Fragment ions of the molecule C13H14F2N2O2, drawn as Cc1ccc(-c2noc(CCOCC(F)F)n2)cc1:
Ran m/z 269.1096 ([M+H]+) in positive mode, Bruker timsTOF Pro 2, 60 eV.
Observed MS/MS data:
strong, > 30 %: [91.055 [C7H7+]]
medium, 5–30 %: [65.021 [C2H3F2+] 95.031 [C3H5F2O+] 133.077 [C5H10FN2O+]]
weak, ≤ 5 %: [65.039 [C2H6FO+]]
